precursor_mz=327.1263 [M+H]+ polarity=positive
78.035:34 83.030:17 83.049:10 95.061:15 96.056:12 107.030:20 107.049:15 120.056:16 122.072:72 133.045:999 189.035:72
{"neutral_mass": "326.1179", "candidate_formulas": "C12H18F4N4S (+0.6 ppm), C17H15FN4O2 (+3.4 ppm), C12H15F5N4O (+7.4 ppm); 54 CHNOPSFCl formulas within 10 ppm", "formula": "C17H15FN4O2", "fragments": "189.035 C11H6FO2+, 133.045 C9H6F+", "smiles": "c1ccc(F)c(-c2ccc(C(=O)NC3CCc4ncnn4C3)o2)c1", "instrument": "Bruker timsTOF Pro 2", "collision_energy": "60 eV", "ccs": "182.1"}
